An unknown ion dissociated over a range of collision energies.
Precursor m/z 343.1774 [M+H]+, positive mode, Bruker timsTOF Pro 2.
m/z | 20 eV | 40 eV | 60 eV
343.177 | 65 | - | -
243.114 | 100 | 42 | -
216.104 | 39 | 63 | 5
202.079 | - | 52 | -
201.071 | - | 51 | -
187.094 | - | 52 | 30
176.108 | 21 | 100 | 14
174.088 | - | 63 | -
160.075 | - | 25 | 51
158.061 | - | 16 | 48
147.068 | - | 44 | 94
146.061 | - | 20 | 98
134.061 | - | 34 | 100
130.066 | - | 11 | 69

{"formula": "C18H22N4O3", "smiles": "c12ccc(C)cc1N(C(=O)c1cn(CC3(C)COC3)nn1)CC(C)O2"}
